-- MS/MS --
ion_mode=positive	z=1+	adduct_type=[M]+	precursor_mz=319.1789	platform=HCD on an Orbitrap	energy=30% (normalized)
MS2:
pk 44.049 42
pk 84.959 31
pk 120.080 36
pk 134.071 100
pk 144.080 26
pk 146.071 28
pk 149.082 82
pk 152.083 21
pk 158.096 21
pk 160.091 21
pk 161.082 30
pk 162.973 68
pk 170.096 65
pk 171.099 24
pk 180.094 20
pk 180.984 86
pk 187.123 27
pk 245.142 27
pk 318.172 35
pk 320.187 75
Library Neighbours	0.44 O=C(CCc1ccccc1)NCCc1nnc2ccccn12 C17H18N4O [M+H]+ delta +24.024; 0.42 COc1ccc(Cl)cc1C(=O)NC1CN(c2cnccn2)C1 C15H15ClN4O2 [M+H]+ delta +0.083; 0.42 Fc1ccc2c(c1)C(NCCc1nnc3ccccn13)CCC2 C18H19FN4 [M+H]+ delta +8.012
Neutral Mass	319.1797
Candidate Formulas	C11H22F5N5 (-0.3 ppm), C19H21N5 (-0.8 ppm), C11H25N7O2S (+1.3 ppm), C16H22FN5O (-4.4 ppm); 9 CHNOPSFCl formulas within 5 ppm
Formula	C19H21N5
